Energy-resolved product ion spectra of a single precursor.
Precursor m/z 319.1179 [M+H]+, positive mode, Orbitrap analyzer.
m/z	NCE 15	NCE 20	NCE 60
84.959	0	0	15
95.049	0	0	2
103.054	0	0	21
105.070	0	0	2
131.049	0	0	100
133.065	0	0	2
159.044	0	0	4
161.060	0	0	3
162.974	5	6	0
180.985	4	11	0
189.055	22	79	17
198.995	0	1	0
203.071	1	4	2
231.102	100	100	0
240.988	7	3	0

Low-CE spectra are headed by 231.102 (C14H15O3+); high-CE spectra are headed by 131.049 (C9H7O+).
Product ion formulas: 231.102 C14H15O3+; 189.055 C11H9O3+; 131.049 C9H7O+; 103.054 C8H7+
What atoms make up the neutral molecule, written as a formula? C17H18O6
So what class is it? Phenylpropanoids and polyketides > Coumarins and derivatives
Assign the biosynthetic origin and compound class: Shikimates and Phenylpropanoids > Coumarins > Simple coumarins
Assigned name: Hainanmurpanin
Can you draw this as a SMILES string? c1(OC)ccc2ccc(=O)oc2c1C(OC(C)=O)C(=O)C(C)C
